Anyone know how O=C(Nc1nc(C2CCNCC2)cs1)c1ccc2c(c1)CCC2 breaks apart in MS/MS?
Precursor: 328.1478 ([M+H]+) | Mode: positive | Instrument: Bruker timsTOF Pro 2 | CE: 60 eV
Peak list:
strong (>30%): 91.0549 [C7H7+] 115.0551 [C9H7+] 117.0706 [C9H9+] 145.0663 [C10H9O+]
weak (<5%): 135.0811
